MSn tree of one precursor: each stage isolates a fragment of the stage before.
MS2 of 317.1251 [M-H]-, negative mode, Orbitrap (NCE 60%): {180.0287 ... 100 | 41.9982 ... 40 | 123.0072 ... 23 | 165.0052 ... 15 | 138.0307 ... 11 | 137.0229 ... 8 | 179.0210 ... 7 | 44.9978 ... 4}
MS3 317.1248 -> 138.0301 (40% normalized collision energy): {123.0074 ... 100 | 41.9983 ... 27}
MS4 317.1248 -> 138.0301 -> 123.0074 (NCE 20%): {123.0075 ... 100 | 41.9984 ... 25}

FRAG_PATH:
C15H17N4O4- -(C10H13NO2)-> C5H4N3O2- -(CH3)-> C4HN3O2-
Q: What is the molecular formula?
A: C15H18N4O4
Q: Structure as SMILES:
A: CCOC(=O)N(C)c1c(N)n(Cc2ccccc2)c(=O)[nH]c1=O
